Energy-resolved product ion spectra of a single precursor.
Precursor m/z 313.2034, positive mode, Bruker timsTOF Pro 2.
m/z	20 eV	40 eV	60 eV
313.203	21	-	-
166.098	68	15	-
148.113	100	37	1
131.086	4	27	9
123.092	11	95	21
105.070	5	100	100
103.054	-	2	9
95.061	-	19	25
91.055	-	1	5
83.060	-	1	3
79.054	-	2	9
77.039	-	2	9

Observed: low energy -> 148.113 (C10H14N+) base peak; high energy -> 105.070 (C8H9+) base peak.
Adduct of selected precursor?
[M+H]+
Based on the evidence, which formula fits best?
C18H24N4O
Inferred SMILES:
Cc1cc(CC(C)NC(=O)N2CCCc3ccccc3C2)n[nH]1
